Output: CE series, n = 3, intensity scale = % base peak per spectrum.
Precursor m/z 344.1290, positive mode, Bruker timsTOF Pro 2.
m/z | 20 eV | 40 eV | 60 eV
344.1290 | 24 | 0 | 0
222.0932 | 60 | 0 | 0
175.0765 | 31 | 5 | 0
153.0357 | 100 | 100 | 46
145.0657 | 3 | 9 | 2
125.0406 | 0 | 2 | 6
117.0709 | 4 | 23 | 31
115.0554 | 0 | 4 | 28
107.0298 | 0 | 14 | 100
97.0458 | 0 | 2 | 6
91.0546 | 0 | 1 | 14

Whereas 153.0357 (C8H6FO2+) is the most intense fragment under gentle conditions, 107.0298 (C7H4F+) prevails under harsh ones.
Precursor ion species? [M+H]+. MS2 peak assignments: 222.0932 C12H13FNO2+; 153.0357 C8H6FO2+; 107.0298 C7H4F+; 91.0546 C7H7+. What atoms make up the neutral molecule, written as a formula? C19H18FNO4. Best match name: {4-[2-(1,3-dioxaindan-5-yl)pyrrolidine-1-carbonyl]-2-fluorophenyl}methanol. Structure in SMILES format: O=C(c1ccc(CO)c(F)c1)N1CCCC1c1ccc2c(c1)OCO2.
